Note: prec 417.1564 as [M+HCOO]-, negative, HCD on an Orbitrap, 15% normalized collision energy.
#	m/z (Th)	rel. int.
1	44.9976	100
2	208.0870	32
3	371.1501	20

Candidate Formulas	C18H25FO7 (-0.6 ppm), C22H20N4O2 (-1.2 ppm), C11H25FN6O5S (-2.5 ppm); 43 CHNOPSFCl formulas within 5 ppm
Formula	C22H20N4O2
Fragments	371.1501 C22H19N4O2-; 208.0870 C13H10N3-
Smiles	COc1ccc(CNC(=O)Nc2ccccc2-c2cn3ccccc3n2)cc1
